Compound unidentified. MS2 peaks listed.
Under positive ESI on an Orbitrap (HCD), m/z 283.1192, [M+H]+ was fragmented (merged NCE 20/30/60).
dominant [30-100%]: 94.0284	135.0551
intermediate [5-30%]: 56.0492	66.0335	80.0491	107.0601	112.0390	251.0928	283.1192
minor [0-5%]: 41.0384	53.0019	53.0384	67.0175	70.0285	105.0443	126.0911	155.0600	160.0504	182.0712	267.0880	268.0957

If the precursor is [M+H]+, then M = 283.1192 - 1.0073 = 282.1119 Da.
13 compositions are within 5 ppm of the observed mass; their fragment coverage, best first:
C15H14N4O2 +0.9 ppm, 100%
C12H15FN4O3 -3.2 ppm, 99%
C13H19N2O3P -5.0 ppm, 86%
C7H16ClFN8O -0.1 ppm, 38%
With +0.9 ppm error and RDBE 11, C15H14N4O2 fits the fragments better than the alternatives.
What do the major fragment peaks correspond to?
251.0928 C14H11N4O+, loss of methanol (CH4O)
135.0551 C7H7N2O+, loss of C8H8N2O
107.0601 C6H7N2+, loss of C9H8N2O2
Portions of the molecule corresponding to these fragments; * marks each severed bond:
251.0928 *c1ccccc1-c1noc(-c2cnc(C)nc2C)n1
107.0601 *c1cnc(C)nc1C
All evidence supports C15H14N4O2 with the connectivity COc1ccccc1-c1noc(-c2cnc(C)nc2C)n1.
